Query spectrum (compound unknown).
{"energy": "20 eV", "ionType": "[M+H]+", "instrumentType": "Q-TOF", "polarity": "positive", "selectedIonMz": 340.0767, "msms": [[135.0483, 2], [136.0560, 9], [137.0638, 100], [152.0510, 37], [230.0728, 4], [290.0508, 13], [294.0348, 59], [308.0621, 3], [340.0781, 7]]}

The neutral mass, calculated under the [M+H]+ assumption, is 340.0767 - 1.0073 = 339.0694 Da.
Within 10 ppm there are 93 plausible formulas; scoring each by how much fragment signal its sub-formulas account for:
C14H11F6NO2 +0.1 ppm, 100%
C22H10FNO2 -0.4 ppm, 100%
C14H14FN3O4S +1.5 ppm, 100%
Coverage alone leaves C14H14FN3O4S and C14H11F6NO2 tied. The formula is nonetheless C14H14FN3O4S (+1.5 ppm, RDBE 9).
Fragments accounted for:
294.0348 C12H9FN3O3S+, loss of ethanol (C2H6O)
136.0560 C8H7FN+, loss of C6H8N2O4S
Here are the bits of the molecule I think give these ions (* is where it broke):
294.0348 *C(=O)c1cn[nH]c1S(=O)(=O)N1CCc2c(F)cccc21
136.0560 *N1CCc2c(F)cccc21
Best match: ethyl 5-[(4-fluoro-2,3-dihydro-1H-indol-1-yl)sulfonyl]-1H-pyrazole-4-carboxylate (C14H14FN3O4S), SMILES CCOC(=O)c1cn[nH]c1S(=O)(=O)N1CCc2c(F)cccc21
